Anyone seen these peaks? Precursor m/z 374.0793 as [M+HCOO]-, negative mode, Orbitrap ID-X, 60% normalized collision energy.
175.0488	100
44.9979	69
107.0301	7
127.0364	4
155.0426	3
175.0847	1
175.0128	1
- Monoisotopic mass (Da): 329.0810
- Chemical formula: C14H14F3N3OS
- Predicted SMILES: N(CCn1nc(C(F)(F)F)cc1C1CC1)C(=O)c1ccsc1
